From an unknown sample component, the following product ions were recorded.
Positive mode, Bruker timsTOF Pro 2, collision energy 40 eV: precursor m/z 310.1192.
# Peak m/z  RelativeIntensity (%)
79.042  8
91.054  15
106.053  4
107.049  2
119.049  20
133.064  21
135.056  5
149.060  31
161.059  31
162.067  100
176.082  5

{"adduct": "[M+H]+", "precursor_ion": "C17H16N3O3+", "fragments": "162.067 C8H8N3O+; 149.060 C9H9O2+; 133.064 C9H9O+", "formula": "C17H15N3O3", "name": "methyl 2-{[3-(1H-1,2,4-triazol-1-yl)phenoxy]methyl}benzoate", "smiles": "COC(=O)c1ccccc1COc1cccc(-n2cncn2)c1"}
